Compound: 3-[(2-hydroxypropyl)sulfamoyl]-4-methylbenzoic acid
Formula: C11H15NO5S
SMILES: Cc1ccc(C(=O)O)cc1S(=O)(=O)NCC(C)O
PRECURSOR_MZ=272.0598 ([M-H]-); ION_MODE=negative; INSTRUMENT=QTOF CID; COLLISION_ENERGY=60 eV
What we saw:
moz = { 78.973, 63.963, 107.050, 91.055, 170.026, 106.065, 77.965, 91.058 };
i = { 100, 42, 26, 24, 15, 12, 11, 4 };
label = ["HNO2S-", "O2S-", "C7H7O-", "C7H7-", "", "", "NO2S-", ""]
Ion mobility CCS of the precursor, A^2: 156.2
